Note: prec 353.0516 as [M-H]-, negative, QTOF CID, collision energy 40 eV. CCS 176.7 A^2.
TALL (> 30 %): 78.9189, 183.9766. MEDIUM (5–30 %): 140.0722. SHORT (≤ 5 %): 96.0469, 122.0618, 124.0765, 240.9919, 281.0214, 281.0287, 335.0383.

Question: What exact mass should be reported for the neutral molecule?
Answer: 354.0579
Question: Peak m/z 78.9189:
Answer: Br-
Question: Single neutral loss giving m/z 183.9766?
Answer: C8H11NO3
Question: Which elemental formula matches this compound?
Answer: C15H19BrN2O3
Question: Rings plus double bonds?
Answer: 7
Question: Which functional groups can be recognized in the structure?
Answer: carboxylic acid, amide, tertiary amine, benzene ring, pyrrolidine, aryl bromide
Question: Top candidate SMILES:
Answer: Cc1ccc(NC(=O)CN2CCCC2(C)C(=O)O)c(Br)c1
Question: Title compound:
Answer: 1-{[(2-bromo-4-methylphenyl)carbamoyl]methyl}-2-methylpyrrolidine-2-carboxylic acid
